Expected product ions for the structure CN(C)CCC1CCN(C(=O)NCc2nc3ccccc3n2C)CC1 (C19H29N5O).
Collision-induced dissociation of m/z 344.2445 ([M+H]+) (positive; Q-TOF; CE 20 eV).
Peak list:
high [> 30 %] at m/z 157.1711 [C9H21N2+],188.0827 [C10H10N3O+].
mid [5–30 %] at m/z 112.1125 [C7H14N+],344.2444 [C19H30N5O+].
Collision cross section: 190.1
